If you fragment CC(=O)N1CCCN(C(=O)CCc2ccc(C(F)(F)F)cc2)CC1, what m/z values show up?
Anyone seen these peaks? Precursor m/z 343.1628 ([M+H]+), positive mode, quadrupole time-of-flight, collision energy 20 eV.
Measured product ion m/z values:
323.1572 999
143.1186 353
343.1631 142
301.1527 72
100.0760 30
